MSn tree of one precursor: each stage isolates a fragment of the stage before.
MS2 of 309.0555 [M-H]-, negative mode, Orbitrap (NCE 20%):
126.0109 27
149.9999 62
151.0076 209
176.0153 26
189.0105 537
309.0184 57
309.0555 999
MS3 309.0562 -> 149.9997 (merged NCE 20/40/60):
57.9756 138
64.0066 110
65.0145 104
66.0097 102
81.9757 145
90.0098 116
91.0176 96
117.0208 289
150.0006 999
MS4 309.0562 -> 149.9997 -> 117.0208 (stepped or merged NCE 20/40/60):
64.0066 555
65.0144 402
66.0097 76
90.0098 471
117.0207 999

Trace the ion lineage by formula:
C14H9N6OS- -(C9H7N2O)-> C5H2N4S- -(HS)-> C5HN4-
1. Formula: C14H10N6OS
2. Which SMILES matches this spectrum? c1ccc(-c2nnc(CSc3ncnc4nc[nH]c34)o2)cc1
